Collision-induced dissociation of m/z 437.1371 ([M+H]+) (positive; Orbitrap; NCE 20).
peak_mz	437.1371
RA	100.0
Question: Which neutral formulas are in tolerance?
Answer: C15H31Cl2FN4OS2 (-0.5 ppm), C23H21ClN4O3 (-0.9 ppm), C12H22FN10O3PS (-4.7 ppm); 128 CHNOPSFCl formulas within 5 ppm
Question: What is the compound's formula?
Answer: C23H21ClN4O3
